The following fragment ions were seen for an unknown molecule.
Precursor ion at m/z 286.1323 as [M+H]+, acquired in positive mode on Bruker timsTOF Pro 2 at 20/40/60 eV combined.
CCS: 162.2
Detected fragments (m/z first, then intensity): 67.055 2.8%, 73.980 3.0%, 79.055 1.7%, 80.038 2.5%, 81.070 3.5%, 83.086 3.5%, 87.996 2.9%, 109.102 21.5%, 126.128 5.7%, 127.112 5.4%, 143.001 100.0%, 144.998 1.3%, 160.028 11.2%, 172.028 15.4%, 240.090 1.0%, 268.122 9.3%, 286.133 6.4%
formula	C13H20ClN3O2
smiles	Cn1ncc(Cl)c1C(=O)NCC1CCOC(C)(C)C1
